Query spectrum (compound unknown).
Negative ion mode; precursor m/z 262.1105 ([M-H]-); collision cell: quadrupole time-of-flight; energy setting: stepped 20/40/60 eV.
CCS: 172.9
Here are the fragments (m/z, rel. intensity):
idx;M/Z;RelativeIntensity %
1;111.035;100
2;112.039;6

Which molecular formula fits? C12H14FN5O. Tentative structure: Cc1c(CNC(=O)Nc2ccncc2F)cnn1C. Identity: 3-[(1,5-dimethyl-1H-pyrazol-4-yl)methyl]-1-(3-fluoropyridin-4-yl)urea.
